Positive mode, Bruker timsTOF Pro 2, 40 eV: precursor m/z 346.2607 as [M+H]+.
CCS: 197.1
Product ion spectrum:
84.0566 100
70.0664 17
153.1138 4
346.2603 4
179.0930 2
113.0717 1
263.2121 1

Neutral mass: 345.2529
State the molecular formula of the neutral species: C19H31N5O
Major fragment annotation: 153.1138 C7H13N4+; 84.0566 C3H6N3+; 70.0664 C4H8N+
Key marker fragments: 70.0664 = pyrrolinium (proline/pyrrolidine immonium)
Structural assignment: Cn1cnnc1C1CCCN1C(=O)NC1CCC2(CCCCC2)CC1
